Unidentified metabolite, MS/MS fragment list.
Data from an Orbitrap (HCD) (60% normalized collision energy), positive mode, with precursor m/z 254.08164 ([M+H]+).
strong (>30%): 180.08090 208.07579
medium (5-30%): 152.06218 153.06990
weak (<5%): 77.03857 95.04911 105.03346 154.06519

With [M+H]+ as the ion type, we get M = 254.08164 - 1.0073 = 253.0744.
Candidates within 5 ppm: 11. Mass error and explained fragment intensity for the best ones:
C7H13ClFN5O2 +0.7 ppm, 28%
C6H13FN5O3P +1.4 ppm, 100%
C15H11NO3 +1.9 ppm, 100%
C7H12F5NO3 +2.5 ppm, 27%
C13H13F2NS +2.7 ppm, 19%
Tied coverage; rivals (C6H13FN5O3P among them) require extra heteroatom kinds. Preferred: C15H11NO3, +1.9 ppm, RDBE 11.
Assigned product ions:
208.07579 C14H10NO+, loss of formic acid (or H2O + CO) (CH2O2)
180.08090 C13H10N+, loss of C2H2O3
Parts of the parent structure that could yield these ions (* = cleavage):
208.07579 *Cc1cccc2oc(-c3ccccc3)nc12
Best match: O=C(O)Cc1cccc2oc(-c3ccccc3)nc12 [C15H11NO3]
